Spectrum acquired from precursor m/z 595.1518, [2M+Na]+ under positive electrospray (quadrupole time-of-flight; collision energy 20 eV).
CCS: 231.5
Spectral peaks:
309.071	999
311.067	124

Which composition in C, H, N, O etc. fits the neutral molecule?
C12H18N2O2S2
